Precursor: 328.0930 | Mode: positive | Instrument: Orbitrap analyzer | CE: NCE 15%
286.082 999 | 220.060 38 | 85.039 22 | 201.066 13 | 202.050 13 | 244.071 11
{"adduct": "[M+H]+", "formula": "C16H13N3O5", "fragments": "286.082 C14H12N3O4+", "neutral_losses": "C2H2O (ketene) to 286.082", "smiles": "CC(=O)Oc1c(C(=O)c2nnc(C)o2)c(=O)n(C)c2ccccc12"}
